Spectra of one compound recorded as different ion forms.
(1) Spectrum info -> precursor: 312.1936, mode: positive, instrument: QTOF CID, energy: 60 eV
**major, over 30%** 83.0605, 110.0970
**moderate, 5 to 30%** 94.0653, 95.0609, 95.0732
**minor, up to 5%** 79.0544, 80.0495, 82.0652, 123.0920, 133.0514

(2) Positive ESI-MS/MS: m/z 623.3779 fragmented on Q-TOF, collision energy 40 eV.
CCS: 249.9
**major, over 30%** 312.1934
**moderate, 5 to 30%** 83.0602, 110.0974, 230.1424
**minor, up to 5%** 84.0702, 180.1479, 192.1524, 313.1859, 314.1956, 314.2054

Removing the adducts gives 311.1863 from 312.1936 as [M+H]+, 311.1853 from 623.3779 as [2M+H]+.
Formula	C16H21N7
Fragments	from the [M+H]+ precursor, 110.0970 C7H12N+, 95.0732 C6H9N+, 95.0609 C5H7N2+, 94.0653 C6H8N+, 83.0605 C4H7N2+
Smiles	CN1CCCC(CNc2nccnc2C#N)C1c1cncn1C
